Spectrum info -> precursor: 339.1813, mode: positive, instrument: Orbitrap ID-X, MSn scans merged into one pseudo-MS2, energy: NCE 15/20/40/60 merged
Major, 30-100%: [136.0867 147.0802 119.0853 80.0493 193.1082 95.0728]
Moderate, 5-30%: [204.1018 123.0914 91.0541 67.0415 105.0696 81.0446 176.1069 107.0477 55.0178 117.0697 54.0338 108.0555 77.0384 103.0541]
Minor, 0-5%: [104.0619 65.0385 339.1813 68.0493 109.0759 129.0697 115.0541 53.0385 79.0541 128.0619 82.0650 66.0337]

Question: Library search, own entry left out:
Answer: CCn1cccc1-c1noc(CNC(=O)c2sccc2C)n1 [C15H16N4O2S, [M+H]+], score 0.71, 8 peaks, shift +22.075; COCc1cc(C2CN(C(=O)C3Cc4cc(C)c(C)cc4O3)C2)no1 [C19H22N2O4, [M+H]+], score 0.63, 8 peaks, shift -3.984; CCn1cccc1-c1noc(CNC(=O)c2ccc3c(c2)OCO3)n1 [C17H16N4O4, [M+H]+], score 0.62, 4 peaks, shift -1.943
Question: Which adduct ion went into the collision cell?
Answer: [M+H]+
Question: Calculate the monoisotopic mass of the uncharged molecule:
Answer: 338.1743
Question: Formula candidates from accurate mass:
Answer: C19H22N4O2 (-0.7 ppm), C11H24ClFN8O (-1.6 ppm), C14H25F3N4S (-3.5 ppm), C13H28Cl2N6 (-3.6 ppm); 19 CHNOPSFCl formulas within 5 ppm
Question: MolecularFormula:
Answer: C19H22N4O2
Question: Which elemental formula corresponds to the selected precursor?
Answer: C19H23N4O2+
Question: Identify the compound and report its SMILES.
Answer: CCn1cccc1-c1noc(CNC(=O)CCc2cccc(C)c2)n1
Question: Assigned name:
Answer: N-((3-(1-ethyl-1H-pyrrol-2-yl)-1,2,4-oxadiazol-5-yl)methyl)-3-(m-tolyl)propanamide
